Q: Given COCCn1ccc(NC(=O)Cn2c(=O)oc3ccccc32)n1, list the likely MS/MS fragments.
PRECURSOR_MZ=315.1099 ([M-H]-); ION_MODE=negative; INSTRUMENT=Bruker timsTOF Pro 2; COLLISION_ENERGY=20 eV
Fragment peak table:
148.040,100 C8H6NO2-
120.046,30 C7H6NO-
271.121,25 C14H15N4O2-
118.030,6 C7H4NO-
256.097,6
212.070,6
213.078,5 C11H9N4O-
104.051,3 C7H6N-
Collision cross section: 180.1
